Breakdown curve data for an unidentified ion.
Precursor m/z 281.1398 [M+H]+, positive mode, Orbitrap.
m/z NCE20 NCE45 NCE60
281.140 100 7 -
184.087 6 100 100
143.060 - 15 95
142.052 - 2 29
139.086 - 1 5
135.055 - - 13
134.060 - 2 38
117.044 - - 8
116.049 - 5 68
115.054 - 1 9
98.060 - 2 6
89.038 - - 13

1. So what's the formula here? C16H16N4O
2. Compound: 4-ethyl-2-methyl-6-[4-(1H-pyrazol-1-yl)phenoxy]pyrimidine
3. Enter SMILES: CCc1cc(Oc2ccc(-n3cccn3)cc2)nc(C)n1
